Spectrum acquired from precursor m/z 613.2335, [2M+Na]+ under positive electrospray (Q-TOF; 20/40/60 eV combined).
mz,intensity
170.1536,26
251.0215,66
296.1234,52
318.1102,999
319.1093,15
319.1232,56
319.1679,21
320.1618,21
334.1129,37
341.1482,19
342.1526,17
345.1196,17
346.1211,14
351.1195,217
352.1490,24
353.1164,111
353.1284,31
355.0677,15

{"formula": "C15H18FNO4"}
